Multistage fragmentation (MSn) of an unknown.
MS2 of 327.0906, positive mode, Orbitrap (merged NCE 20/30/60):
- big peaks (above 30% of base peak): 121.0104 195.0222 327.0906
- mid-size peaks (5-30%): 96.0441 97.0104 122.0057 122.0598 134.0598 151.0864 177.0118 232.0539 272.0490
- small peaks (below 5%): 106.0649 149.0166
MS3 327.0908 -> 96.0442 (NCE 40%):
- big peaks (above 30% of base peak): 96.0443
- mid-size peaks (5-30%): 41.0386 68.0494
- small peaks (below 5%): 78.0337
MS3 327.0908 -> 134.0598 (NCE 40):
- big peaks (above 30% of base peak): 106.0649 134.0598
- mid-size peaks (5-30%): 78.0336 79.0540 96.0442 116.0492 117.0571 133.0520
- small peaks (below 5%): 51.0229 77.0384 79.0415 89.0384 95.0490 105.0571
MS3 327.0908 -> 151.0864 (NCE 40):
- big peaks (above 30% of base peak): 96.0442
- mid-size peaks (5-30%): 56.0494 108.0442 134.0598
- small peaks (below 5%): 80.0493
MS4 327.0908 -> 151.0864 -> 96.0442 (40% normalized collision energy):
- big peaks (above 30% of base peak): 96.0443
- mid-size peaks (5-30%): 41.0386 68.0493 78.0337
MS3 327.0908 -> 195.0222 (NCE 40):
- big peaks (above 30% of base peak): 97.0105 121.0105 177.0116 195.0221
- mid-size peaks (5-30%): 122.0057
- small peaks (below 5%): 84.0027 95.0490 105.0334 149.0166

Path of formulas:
C16H15N4O2S+ -(C11H9N3OS)-> C5H6NO+
C16H15N4O2S+ -(C8H7N3OS)-> C8H8NO+
C16H15N4O2S+ -(C8H4N2OS)-> C8H11N2O+ -(C3H5N)-> C5H6NO+
What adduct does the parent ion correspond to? [M+H]+
Which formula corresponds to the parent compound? C16H14N4O2S
Canonical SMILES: O=C(c1cc(-c2cccs2)[nH]n1)N1CC(Oc2cccnc2)C1
